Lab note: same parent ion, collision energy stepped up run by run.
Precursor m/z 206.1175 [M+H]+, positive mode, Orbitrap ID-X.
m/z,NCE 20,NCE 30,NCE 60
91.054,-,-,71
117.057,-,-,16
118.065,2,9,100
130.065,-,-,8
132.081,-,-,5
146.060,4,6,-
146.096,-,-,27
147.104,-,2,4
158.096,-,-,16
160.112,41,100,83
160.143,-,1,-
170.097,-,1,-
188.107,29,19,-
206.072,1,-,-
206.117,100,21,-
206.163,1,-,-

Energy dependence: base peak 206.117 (C12H16NO2+) at low CE -> 118.065 (C8H8N+) at high CE.
fragments: 188.107 C12H14NO+; 160.112 C11H14N+; 158.096 C11H12N+; 146.096 C10H12N+; 118.065 C8H8N+; 117.057 C8H7N+; 91.054 C7H7+
formula: C12H15NO2
smiles: O=C(O)Cc1ccccc1N1CCCC1
